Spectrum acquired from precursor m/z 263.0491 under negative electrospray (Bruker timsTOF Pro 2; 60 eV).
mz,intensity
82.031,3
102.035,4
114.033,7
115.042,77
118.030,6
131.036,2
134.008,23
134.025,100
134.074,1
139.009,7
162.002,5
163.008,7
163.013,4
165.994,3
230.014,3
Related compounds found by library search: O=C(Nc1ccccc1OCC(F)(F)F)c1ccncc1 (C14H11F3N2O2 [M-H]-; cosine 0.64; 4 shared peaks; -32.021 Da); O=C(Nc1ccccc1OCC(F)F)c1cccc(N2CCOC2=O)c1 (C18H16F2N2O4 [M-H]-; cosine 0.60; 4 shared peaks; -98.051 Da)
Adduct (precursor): [M-H]-
Possible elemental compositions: C7H13ClN6OS (+1.4 ppm), C12H12N2O3S (-1.8 ppm), C8H15ClF2O5 (-4.7 ppm), C12H9FN2O4 (+6.6 ppm), C8H14ClN4O2P (+7.9 ppm); 40 CHNOPSFCl formulas within 10 ppm
Identify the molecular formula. C12H12N2O3S
Major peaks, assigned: 163.008 C8H5NOS-; 139.009 C6H5NOS-; 118.030 C7H4NO-
functional_groups: amide, benzene ring
Please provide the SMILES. Cc1cc(C(=O)Nc2cccc(S(C)=O)c2)on1
Assigned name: N-(3-methanesulfinylphenyl)-3-methyl-1,2-oxazole-5-carboxamide
